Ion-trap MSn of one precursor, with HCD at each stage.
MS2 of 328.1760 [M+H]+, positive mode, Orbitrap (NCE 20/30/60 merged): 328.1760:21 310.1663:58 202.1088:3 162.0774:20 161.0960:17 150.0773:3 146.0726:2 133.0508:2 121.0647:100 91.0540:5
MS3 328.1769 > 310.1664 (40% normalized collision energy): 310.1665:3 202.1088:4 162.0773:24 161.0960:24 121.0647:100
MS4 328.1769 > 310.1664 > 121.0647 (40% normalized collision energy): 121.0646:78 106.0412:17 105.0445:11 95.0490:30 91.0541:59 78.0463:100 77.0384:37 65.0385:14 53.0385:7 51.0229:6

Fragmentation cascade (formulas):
C17H22N5O2+ -(H2O)-> C17H20N5O+ -(C9H11N5)-> C8H9O+
Formula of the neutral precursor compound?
C17H21N5O2
SMILES:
COc1ccc(CC(C)(O)CNc2ncnc3c2ncn3C)cc1
